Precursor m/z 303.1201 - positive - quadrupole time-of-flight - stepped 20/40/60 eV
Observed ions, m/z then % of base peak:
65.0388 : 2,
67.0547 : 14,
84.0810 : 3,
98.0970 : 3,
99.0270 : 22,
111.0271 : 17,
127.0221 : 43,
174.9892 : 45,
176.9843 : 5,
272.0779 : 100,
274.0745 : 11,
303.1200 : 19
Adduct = [M+H]+
Formula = C13H22N2O2S2
Name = ({1-[(4,5-dimethylthiophen-2-yl)sulfonyl]piperidin-4-yl}methyl)(methyl)amine
Smiles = CNCC1CCN(S(=O)(=O)c2cc(C)c(C)s2)CC1
